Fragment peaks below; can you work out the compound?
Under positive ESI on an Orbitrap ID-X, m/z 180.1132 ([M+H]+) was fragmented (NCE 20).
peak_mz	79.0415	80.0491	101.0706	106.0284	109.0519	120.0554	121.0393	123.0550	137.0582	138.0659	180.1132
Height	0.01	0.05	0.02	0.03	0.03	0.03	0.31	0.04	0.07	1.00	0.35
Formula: C9H13N3O
Groups: amide; pyridine
Name: iproniazid
Smiles: CC(C)NNC(=O)c1ccncc1
